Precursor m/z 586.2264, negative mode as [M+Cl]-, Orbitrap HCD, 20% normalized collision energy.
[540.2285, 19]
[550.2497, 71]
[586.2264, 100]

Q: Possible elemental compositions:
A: C31H39Cl2N5 (-2.3 ppm), C26H35F2N5O6 (+2.6 ppm), C21H33F4N9O4 (-3.9 ppm), C16H39FN9O9P (-4.1 ppm); 157 CHNOPSFCl formulas within 5 ppm
Q: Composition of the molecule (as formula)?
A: C31H39Cl2N5
Q: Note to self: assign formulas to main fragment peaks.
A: 550.2497 C31H38Cl2N5-
Q: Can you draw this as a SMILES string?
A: CN(CCCCCCNc1ccnc2cc(Cl)ccc12)CCCCCCNc1ccnc2cc(Cl)ccc12
